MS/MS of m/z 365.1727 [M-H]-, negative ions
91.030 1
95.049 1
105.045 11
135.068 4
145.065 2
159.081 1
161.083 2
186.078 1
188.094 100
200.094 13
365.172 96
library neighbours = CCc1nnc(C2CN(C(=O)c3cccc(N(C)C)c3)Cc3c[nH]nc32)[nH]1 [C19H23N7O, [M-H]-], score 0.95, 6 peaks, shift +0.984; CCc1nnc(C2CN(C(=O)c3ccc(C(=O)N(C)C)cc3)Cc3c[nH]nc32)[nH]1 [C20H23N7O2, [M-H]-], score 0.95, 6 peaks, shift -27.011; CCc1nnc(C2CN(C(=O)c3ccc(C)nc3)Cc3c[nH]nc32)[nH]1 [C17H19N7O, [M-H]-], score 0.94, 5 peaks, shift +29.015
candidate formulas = C16H26ClF3N4 (+0.5 ppm), C19H22N6O2 (-1.2 ppm), C18H27ClN4O2 (-6.2 ppm); 59 CHNOPSFCl formulas within 10 ppm
formula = C19H22N6O2
rdbe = 12
smiles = CCOc1cccc(C(=O)N2Cc3c[nH]nc3C(c3nnc(CC)[nH]3)C2)c1
instrument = Bruker timsTOF Pro 2
collision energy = stepped 20/40/60 eV
ccs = 198.5
